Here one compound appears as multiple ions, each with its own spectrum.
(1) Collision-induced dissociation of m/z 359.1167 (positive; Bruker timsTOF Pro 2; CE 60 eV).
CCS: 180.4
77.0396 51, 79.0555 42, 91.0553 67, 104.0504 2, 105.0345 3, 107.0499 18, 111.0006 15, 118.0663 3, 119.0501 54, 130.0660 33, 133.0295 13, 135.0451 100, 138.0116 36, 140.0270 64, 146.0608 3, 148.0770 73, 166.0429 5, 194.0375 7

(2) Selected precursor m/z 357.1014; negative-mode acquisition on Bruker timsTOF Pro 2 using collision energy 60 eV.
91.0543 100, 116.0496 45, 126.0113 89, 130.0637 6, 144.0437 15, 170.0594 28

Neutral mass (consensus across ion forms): 358.1094 from 359.1167 as [M+H]+, 358.1087 from 357.1014 as [M-H]-
State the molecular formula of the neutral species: C19H19ClN2O3
Which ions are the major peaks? from the [M+H]+ precursor, 148.0770 C9H10NO+; 140.0270 C7H7ClN+; 135.0451 C8H7O2+; 119.0501 C8H7O+; 91.0553 C7H7+
Candidate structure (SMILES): CN(Cc1ccccc1C(=O)O)C1CCN(c2ccccc2Cl)C1=O
